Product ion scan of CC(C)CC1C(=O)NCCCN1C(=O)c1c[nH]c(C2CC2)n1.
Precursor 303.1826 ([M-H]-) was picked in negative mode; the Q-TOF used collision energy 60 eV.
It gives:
ABUNDANT [over 30%]: 106.0542 [C6H6N2-] 132.0574 [C7H6N3-]
LESS ABUNDANT [5 to 30%]: 134.0498 [C7H6N2O-] 159.0562 [C9H7N2O-] 202.0605 202.0643
LOW ABUNDANCE [up to 5%]: 78.0230 [C4H2N2-]
